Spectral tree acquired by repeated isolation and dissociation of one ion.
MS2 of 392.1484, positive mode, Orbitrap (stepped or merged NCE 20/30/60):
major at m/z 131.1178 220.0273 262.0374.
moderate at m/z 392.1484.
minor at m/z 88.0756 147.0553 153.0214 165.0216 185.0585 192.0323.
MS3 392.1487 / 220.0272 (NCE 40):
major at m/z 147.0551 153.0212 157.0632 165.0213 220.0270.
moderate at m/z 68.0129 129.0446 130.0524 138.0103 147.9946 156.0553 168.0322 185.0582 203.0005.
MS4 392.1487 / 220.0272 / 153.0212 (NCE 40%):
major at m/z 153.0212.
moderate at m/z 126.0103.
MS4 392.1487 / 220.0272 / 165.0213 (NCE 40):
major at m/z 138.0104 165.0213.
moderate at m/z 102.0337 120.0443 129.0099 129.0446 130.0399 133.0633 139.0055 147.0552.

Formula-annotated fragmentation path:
C18H23ClN5O3+, minus C8H16N2O2 gives C10H7ClN3O+, minus C2HNO gives C8H6ClN2+
1. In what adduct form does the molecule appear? [M+H]+
2. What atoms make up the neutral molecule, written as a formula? C18H22ClN5O3
3. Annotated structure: c1nn(-c2ccccc2Cl)c(NC(C)=O)c1C(=O)N1CCN(CCO)CC1
